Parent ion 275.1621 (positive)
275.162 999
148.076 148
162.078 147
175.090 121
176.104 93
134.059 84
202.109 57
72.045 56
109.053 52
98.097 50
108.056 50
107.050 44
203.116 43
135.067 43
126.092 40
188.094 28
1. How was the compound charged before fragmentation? [M+H]+
2. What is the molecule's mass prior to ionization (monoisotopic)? 274.1542
3. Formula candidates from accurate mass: C13H18N6O (+2.2 ppm), C12H22F4O2 (-2.8 ppm), C13H26N2S2 (+3.9 ppm), C12H23ClN4O (-4.4 ppm); 14 CHNOPSFCl formulas within 10 ppm
4. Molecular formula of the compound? C13H18N6O
5. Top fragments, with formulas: 202.109 C10H12N5+, 162.078 C7H8N5+, 72.045 C3H6NO+
6. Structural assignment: N1(c2cc(C)nc3ncnn23)CCCC1C(=O)N(C)C
7. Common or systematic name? N,N-dimethyl-1-{5-methyl-[1,2,4]triazolo[1,5-a]pyrimidin-7-yl}pyrrolidine-2-carboxamide
8. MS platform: Bruker timsTOF Pro 2
9. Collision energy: 20/40/60 eV combined
10. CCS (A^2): 159.1
